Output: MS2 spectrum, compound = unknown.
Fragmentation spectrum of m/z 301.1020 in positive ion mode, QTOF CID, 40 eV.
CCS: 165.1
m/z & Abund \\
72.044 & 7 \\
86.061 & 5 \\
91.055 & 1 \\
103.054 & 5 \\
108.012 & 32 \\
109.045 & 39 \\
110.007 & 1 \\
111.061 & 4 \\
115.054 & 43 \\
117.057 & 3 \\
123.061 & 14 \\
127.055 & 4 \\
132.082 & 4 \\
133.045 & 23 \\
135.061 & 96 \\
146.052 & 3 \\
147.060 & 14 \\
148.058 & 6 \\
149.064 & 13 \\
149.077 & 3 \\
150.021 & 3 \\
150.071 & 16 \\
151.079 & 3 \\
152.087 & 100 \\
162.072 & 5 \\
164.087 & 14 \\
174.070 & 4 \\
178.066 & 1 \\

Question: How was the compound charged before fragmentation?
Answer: [M+H]+
Question: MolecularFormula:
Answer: C13H17FN2O3S
Question: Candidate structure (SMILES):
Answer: CN(C)S(=O)(=O)CC(=O)NC1CC1c1cccc(F)c1
